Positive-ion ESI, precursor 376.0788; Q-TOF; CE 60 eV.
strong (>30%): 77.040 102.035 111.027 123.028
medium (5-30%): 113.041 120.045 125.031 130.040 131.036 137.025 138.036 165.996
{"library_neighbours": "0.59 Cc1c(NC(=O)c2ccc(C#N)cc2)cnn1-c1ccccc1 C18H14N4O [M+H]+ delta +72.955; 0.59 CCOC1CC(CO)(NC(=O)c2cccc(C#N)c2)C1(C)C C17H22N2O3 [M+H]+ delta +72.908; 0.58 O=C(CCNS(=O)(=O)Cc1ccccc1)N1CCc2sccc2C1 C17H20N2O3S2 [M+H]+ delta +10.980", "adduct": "[M+H]+", "formula": "C17H17N3O3S2", "precursor_ion": "C17H18N3O3S2+", "fragments": "165.996 C7H4NO2S+, 138.036 C7H8NS+, 123.028 C7H7S+, 113.041 C6H9S+, 111.027 C6H7S+, 102.035 C7H4N+, 77.040 C6H5+", "smiles": "N#Cc1ccc(S(=O)(=O)NCCC(=O)N2CCc3sccc3C2)cc1"}
